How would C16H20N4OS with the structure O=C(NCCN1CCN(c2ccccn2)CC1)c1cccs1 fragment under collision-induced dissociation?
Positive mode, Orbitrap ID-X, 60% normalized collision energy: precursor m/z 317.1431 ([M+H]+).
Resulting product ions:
m/z 96.0442=4 110.9897=100 121.0758=59 147.0915=11 154.0320=88
